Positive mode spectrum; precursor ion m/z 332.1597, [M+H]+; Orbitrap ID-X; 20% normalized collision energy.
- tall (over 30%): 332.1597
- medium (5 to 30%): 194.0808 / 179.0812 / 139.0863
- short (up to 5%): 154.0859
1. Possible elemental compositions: C12H22ClN7O2 (+0.2 ppm), C18H22FN3S (+1.7 ppm), C17H21N3O4 (-2.4 ppm), C8H20F3N9S (+2.9 ppm); 20 CHNOPSFCl formulas within 5 ppm
2. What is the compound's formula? C17H21N3O4
3. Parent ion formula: C17H22N3O4+
4. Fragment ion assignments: 194.0808 C10H12NO3+; 179.0812 C9H11N2O2+; 139.0863 C7H11N2O+
5. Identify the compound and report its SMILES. COc1cc(NC(=O)Cn2cnc(C(C)C)cc2=O)cc(OC)c1
